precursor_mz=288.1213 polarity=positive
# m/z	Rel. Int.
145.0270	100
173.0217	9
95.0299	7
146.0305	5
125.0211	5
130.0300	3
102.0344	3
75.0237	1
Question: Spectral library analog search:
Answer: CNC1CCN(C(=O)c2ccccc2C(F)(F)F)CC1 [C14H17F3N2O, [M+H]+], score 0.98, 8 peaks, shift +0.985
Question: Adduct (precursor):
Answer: [M+H]+
Question: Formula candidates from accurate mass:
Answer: C14H16F3NO2 (+2.5 ppm), C8H18FN3O7 (+4.0 ppm), C14H19F2NOS (-5.3 ppm), C9H23ClN3O3P (-8.8 ppm); 30 CHNOPSFCl formulas within 10 ppm
Question: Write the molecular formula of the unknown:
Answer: C14H16F3NO2
Question: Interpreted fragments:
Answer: 173.0217 C8H4F3O+; 145.0270 C7H4F3+; 102.0344 C7H4N+
Question: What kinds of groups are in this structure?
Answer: amide, alcohol, benzene ring, trifluoromethyl
Question: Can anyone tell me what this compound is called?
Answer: N-(2-hydroxycyclohexyl)-2-(trifluoromethyl)benzamide
Question: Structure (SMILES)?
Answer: O=C(NC1CCCCC1O)c1ccccc1C(F)(F)F
Question: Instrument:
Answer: Bruker timsTOF Pro 2
Question: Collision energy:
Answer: 60 eV
Question: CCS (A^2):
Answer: 155.6
